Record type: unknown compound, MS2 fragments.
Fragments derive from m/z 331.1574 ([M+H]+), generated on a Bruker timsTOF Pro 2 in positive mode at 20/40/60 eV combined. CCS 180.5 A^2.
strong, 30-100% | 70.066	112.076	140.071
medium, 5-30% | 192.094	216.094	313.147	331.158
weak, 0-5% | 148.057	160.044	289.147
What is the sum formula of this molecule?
C17H19FN4O2
Translate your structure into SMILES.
CC(=O)N1CCCC1C(=O)Nc1cc(C)n(-c2cccc(F)c2)n1
So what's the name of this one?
(2S)-1-acetyl-N-[1-(3-fluorophenyl)-5-methyl-1H-pyrazol-3-yl]pyrrolidine-2-carboxamide
